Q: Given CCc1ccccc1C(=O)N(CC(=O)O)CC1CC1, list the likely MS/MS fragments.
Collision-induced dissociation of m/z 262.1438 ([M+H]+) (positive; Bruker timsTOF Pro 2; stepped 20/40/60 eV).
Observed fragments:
77.0393 16
79.0548 13
91.0546 5
103.0546 11
105.0702 26
115.0546 7
133.0653 100
262.1444 7
Ion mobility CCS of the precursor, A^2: 158.1
